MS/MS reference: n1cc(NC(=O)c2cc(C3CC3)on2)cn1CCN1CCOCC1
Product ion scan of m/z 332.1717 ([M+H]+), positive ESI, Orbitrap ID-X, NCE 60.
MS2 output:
114.091 ... 999
70.065 ... 464
84.080 ... 172
42.034 ... 133
86.096 ... 55
45.033 ... 28
68.049 ... 25
58.065 ... 23
